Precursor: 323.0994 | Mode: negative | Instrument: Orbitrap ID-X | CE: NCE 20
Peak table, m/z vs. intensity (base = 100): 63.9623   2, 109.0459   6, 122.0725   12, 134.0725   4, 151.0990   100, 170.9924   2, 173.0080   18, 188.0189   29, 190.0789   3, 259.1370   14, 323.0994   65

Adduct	[M-H]-
Formula	C14H17FN4O2S
Fragments	188.0189 C7H7FNO2S-; 173.0080 C7H6FO2S-; 151.0990 C7H11N4-; 134.0725 C7H8N3-; 122.0725 C6H8N3-; 109.0459 C7H6F-
Name	3-{1-[(3-FLUOROPHENYL)METHANESULFONYL]PYRROLIDIN-2-YL}-5-METHYL-4H-1,2,4-TRIAZOLE
Smiles	Cc1nc(C2CCCN2S(=O)(=O)Cc2cccc(F)c2)n[nH]1
